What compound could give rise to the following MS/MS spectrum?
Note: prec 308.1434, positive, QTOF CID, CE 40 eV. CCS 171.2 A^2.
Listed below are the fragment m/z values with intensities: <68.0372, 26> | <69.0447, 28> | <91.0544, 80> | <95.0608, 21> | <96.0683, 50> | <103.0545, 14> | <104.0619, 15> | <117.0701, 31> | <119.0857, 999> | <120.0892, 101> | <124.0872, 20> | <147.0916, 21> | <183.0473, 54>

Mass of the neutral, [M+H]+ basis: 308.1434 - 1.0073 = 307.1361 Da
Of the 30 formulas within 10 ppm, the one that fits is C15H21N3O2S (+2.2 ppm, RDBE 7).
Taking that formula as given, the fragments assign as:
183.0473 C9H11O2S+, loss of C6H11N3
119.0857 C9H11+, loss of C6H11N3O2S
117.0701 C9H9+, loss of C6H13N3O2S
96.0683 C5H8N2+, loss of C10H14NO2S
So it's Cc1cc(C)c(S(=O)(=O)NCCCn2ccnc2)c(C)c1, which fits C15H21N3O2S.
